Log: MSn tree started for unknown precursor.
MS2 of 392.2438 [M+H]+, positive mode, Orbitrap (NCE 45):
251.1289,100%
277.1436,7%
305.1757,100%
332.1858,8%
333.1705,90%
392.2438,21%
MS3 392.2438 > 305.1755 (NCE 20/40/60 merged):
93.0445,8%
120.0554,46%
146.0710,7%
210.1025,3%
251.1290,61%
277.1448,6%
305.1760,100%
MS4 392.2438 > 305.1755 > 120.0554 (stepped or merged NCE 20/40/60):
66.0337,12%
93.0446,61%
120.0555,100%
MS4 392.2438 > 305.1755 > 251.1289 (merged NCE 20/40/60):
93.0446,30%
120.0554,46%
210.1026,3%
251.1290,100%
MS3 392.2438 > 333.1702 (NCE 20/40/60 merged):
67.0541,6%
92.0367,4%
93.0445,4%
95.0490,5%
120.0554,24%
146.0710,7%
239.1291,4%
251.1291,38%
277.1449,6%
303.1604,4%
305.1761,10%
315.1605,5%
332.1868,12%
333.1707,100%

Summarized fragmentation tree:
C23H30N5O+ -(C4H9NO)-> C19H21N4+ -(C13H15N)-> C6H6N3+
C23H30N5O+ -(C4H9NO)-> C19H21N4+ -(C4H6)-> C15H15N4+
C23H30N5O+ -(C3H9N)-> C20H21N4O+
Which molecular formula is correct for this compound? C23H29N5O
Q: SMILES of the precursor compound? Cc1ccc(-c2cc3c(N4CCC(C(=O)NC(C)C)CC4)nccn3n2)c(C)c1
Title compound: 1-[2-(2,4-DIMETHYLPHENYL)PYRAZOLO[1,5-A]PYRAZIN-4-YL]-N-(PROPAN-2-YL)PIPERIDINE-4-CARBOXAMIDE
